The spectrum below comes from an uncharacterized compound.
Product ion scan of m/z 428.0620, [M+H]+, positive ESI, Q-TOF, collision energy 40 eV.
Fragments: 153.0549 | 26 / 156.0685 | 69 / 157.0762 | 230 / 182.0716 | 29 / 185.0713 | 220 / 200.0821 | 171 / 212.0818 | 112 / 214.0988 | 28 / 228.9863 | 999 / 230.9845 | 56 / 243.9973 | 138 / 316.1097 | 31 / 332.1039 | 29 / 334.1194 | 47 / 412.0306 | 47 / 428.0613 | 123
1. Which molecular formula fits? C20H18BrN3O3
2. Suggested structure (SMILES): COc1cc(Br)c(CNC(=O)c2cnnc(-c3ccccc3)c2)cc1OC
